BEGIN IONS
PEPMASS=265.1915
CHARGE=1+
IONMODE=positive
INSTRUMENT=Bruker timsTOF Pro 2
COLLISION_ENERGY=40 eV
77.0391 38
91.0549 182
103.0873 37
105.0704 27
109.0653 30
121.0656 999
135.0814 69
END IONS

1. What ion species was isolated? [M+H]+
2. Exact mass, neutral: 264.1838
3. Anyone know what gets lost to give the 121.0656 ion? C7H16N2O
4. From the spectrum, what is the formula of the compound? C15H24N2O2
5. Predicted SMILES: COc1cccc(CC(C)(C)NC(=O)CN(C)C)c1
6. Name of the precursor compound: 2-(dimethylamino)-N-[1-(3-methoxyphenyl)-2-methylpropan-2-yl]acetamide
